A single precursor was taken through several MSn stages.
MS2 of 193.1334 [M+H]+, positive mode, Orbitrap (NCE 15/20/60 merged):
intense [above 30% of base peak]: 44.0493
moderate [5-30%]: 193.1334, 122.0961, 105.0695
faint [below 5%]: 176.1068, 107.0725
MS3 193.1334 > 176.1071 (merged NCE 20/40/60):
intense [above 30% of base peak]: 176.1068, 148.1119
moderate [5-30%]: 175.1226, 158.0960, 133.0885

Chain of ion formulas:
C11H17N2O+ -(H3N)-> C11H14NO+
Based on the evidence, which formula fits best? C11H16N2O. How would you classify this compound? Benzene and substituted derivatives / Xylenes. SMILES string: Cc1cccc(C)c1NC(=O)C(C)N. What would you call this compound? tocainide.
